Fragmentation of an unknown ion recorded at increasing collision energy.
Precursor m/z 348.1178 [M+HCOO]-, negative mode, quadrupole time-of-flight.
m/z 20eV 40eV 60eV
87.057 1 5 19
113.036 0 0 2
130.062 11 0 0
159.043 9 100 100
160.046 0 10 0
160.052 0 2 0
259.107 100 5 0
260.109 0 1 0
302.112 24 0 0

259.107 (C12H14F3N2O-) dominates at low energy and 159.043 (C8H6F3-) at high energy.
FORMULA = C13H16F3N3O2
SMILES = CC(NC(N)=O)C(=O)NCCc1ccc(C(F)(F)F)cc1
